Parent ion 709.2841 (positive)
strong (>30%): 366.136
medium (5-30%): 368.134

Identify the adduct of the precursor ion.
[2M+Na]+
What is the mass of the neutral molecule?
343.1467
Give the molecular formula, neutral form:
C17H21N5OS
Calculate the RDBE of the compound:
10
MS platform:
Bruker timsTOF Pro 2
Collision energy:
20/40/60 eV combined
Collision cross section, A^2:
273.3
